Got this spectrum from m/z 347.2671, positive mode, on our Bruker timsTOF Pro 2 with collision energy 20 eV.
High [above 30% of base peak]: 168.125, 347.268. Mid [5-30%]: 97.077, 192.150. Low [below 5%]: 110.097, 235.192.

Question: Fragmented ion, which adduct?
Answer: [M+H]+
Question: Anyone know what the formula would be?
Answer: C17H30N8
Question: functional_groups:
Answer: tertiary amine; piperidine; pyrazole
Question: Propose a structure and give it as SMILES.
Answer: CCCn1nnnc1CN(C)CC1CCCN(C)C1c1cnn(C)c1
